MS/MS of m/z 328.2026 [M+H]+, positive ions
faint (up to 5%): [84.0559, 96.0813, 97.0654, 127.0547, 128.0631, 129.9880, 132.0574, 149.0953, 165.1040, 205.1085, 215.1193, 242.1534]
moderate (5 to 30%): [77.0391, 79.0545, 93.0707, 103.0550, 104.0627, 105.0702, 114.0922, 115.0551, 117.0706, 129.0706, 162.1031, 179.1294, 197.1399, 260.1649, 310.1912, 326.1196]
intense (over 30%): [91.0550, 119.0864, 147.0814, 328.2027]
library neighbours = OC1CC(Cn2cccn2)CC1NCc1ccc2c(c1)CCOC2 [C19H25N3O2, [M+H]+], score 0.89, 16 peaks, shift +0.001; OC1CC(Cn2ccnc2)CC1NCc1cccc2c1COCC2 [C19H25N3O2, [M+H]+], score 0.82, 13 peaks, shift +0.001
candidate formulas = C13H31Cl2N5 (-1.0 ppm), C19H25N3O2 (+2.0 ppm), C9H26FN9OS (-3.6 ppm), C14H26ClN7 (+4.6 ppm), C16H26F5N (-9.8 ppm); 27 CHNOPSFCl formulas within 10 ppm
formula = C19H25N3O2
groups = alcohol, secondary amine, benzene ring, pyrazole
smiles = OC1CC(Cn2cccn2)CC1NCc1cccc2c1COCC2
instrument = Bruker timsTOF Pro 2
collision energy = stepped 20/40/60 eV
ccs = 177.3
